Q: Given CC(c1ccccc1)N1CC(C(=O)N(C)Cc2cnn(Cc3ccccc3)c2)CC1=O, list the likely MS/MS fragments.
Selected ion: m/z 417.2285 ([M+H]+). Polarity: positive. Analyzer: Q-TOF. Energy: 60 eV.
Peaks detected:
77.039:58[C6H5+] 79.054:62[C6H7+] 91.055:999[C7H7+] 103.055:51[C8H7+] 105.071:393[C8H9+] 126.055:60[C6H8NO2+] 171.092:55[C11H11N2+]
Collision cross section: 190.5
